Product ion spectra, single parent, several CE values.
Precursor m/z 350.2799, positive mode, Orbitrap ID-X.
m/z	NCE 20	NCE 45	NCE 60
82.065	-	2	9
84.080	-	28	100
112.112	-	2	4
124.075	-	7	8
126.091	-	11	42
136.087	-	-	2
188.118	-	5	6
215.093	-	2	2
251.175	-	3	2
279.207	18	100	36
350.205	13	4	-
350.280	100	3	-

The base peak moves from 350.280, C20H36N3O2+, at the lowest energy to 84.080, C5H10N+, at the highest.
Fragmented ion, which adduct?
[M+H]+
Formula:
C20H35N3O2
Write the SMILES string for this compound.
CC(=O)N1CCC(CC(=O)N2CCCCC2CCN2CCCC2)CC1
Molecule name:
2-(1-ACETYLPIPERIDIN-4-YL)-1-{2-[2-(PYRROLIDIN-1-YL)ETHYL]PIPERIDIN-1-YL}ETHAN-1-ONE
